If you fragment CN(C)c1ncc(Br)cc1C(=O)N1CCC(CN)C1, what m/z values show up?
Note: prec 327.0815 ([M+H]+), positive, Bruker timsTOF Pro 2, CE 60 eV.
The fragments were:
76.019 10 C5H2N+
78.034 5 C5H4N+
79.042 7 C5H5N+
91.042 4 C6H5N+
92.038 6 C5H4N2+
92.050 4 C6H6N+
93.058 10 C6H7N+
119.061 33 C7H7N2+
128.934 4
155.945 100 C5H3BrN+
157.961 18 C5H5BrN+
169.961 15 C6H5BrN+
171.977 10
172.972 5
173.955 4
183.963 8 C6H5BrN2+
196.972 3 C7H6BrN2+
198.988 17 C7H8BrN2+
199.971 3
226.982 17 C8H8BrN2O+
CCS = 166.1
